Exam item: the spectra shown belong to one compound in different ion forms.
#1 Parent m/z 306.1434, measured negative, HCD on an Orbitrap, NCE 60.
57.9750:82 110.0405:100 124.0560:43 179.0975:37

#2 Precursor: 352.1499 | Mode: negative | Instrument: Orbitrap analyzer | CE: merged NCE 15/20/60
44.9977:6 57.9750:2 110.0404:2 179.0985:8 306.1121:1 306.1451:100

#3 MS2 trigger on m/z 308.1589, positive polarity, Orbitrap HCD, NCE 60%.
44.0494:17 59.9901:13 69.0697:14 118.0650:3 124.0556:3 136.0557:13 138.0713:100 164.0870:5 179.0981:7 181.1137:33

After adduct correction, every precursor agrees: 307.1507 from 306.1434 as [M-H]-; 307.1517 from 352.1499 as [M+HCOO]-; 307.1516 from 308.1589 as [M+H]+.
Question: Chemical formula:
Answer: C16H22FN3S
Question: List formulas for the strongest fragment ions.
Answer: from the [M+HCOO]- precursor, 306.1451 C16H21FN3S-, 179.0985 C10H12FN2-
Question: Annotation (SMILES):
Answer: Fc1ccc(N2CCN(C(=S)NC3CCCC3)CC2)cc1
Question: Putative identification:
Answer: N-cyclopentyl-4-(4-fluorophenyl)piperazine-1-carbothioamide
